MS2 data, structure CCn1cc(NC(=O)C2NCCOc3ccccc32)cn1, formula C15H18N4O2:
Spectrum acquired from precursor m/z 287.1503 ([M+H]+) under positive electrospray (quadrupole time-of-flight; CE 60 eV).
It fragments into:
(148.0766 1000) C9H10NO+|(103.0553 395) C8H7+|(131.0501 390) C9H7O+|(91.0554 360) C7H7+|(77.0397 352) C6H5+|(120.0453 211) C7H6NO+|(121.0660 207) C8H9O+|(133.0534 149) C6H5N4+|(93.0713 140) C7H9+|(107.0498 113) C7H7O+|(120.0815 86) C8H10N+|(146.0609 82) C9H8NO+|(118.0658 74) C8H8N+|(130.0669 66) C9H8N+|(119.0499 46) C8H7O+|(106.0664 45) C7H8N+|(93.0343 30) C6H5O+|(104.0505 29) C7H6N+|(80.0509 28) C5H6N+|(102.0345 27) C7H4N+
